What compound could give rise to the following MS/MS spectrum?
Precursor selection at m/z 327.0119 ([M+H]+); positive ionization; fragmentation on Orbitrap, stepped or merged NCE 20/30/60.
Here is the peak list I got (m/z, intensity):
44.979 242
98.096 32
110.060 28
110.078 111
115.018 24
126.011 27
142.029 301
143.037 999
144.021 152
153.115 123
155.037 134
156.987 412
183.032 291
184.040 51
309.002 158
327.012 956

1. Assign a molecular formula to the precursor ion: C14H13Cl2N2OS+
2. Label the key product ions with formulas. 309.002 C14H11Cl2N2S+; 183.032 C8H8ClN2O+; 156.987 C7H6ClS+; 143.037 C6H8ClN2+; 44.979 CHS+
3. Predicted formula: C14H12Cl2N2OS
4. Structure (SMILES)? Cc1nc(NC(=O)CSc2ccc(Cl)cc2)ccc1Cl
